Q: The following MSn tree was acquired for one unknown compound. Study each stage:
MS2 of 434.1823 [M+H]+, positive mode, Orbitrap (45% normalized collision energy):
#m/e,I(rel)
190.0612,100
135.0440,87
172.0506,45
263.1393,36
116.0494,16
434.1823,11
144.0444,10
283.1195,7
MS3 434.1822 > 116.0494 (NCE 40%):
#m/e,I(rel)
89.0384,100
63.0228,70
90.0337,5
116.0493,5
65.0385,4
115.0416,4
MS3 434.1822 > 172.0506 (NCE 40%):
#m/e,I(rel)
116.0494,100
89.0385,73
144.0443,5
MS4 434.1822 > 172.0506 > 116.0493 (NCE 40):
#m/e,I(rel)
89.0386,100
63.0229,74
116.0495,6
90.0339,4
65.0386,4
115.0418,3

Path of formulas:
C23H24N5O4+ -(C15H18N4O4)-> C8H6N+
C23H24N5O4+ -(C14H18N2O3)-> C9H6N3O+ -(CN2O)-> C8H6N+
formula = C23H23N5O4
smiles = O=C(NCc1ccc2c(c1)OCO2)C1CCCN(C(=O)c2cc(-c3ccncc3)n[nH]2)C1
name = N-[(2H-1,3-BENZODIOXOL-5-YL)METHYL]-1-[5-(PYRIDIN-4-YL)-1H-PYRAZOLE-3-CARBONYL]PIPERIDINE-3-CARBOXAMIDE
